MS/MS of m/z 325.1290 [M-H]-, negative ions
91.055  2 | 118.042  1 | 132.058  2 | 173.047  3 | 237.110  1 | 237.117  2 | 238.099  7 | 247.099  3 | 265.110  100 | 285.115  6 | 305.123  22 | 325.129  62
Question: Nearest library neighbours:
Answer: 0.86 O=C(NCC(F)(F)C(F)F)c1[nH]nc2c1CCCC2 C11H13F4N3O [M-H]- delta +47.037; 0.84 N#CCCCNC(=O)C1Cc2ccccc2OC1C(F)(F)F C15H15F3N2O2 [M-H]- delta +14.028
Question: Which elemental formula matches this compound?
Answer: C15H17F3N4O
Question: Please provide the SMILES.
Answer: O=C(NCc1nnc2ccccn12)C1CCCCC1C(F)(F)F
Question: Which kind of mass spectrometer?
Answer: Bruker timsTOF Pro 2
Question: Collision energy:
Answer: 20 eV
Question: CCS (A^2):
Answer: 169.7
